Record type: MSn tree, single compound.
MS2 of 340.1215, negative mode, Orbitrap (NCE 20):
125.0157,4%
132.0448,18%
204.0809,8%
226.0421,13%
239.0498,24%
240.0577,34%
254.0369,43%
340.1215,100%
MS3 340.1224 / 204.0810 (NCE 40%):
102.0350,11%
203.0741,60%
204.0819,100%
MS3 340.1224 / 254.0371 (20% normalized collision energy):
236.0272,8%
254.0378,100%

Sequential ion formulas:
C19H19ClN3O-, minus C4H9ClN2O gives C15H10N-
1. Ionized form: [M-H]-
2. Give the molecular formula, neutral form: C19H20ClN3O
3. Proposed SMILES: c1ccc2c(C(CNCCC(N)=O)c3ccccc3Cl)c[nH]c2c1
